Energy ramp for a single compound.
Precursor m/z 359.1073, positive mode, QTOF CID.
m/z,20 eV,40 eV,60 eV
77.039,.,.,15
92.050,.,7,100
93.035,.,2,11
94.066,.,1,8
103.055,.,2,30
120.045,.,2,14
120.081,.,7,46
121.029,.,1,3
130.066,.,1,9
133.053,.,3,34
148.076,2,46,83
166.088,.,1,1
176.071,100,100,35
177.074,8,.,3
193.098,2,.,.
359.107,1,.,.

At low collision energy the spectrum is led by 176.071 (C10H10NO2+); at high energy, 92.050 (C6H6N+) takes over.
What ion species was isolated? [M+H]+. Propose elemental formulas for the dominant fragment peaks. 176.071 C10H10NO2+, 148.076 C9H10NO+, 133.053 C8H7NO+, 120.081 C8H10N+, 120.045 C7H6NO+, 103.055 C8H7+, 92.050 C6H6N+, 77.039 C6H5+. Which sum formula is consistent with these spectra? C18H18N2O4S. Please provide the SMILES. c1(C(=O)NC2CS(=O)(=O)c3ccccc32)cccc(NC(=O)CC)c1.
